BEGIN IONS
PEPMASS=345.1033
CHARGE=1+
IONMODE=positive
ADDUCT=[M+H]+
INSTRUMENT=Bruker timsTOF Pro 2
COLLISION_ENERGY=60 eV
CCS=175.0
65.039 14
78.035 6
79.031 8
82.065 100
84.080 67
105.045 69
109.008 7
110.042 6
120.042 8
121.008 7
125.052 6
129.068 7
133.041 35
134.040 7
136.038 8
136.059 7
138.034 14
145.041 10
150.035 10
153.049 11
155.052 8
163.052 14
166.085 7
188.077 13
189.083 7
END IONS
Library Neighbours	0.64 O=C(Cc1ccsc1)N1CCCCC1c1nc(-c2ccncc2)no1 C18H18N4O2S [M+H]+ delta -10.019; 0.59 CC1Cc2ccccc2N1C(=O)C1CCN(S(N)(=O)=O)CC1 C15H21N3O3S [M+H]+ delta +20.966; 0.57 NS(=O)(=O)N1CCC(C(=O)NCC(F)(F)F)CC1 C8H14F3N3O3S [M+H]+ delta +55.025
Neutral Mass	344.0955
Formula	C13H17FN4O4S
Diagnostic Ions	84.080 = tetrahydropyridinium (piperidine type)
Groups	amide; sulfonamide; benzene ring; piperidine; aryl fluoride
Smiles	O=S(N)(=O)N1CCC(C(=O)Nc2ccc(F)c(C(N)=O)c2)CC1
Name	N-(3-carbamoyl-4-fluorophenyl)-1-sulfamoylpiperidine-4-carboxamide
